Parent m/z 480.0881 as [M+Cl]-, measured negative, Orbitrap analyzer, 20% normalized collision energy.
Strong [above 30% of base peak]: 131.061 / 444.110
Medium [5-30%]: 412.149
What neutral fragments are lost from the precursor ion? ClH (hydrogen chloride) to 444.110. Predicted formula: C20H21Cl2N7O. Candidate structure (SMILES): c1cc(C)ccc1-n1nnnc1CN1CCN(C(=O)Nc2ccc(Cl)c(Cl)c2)CC1.
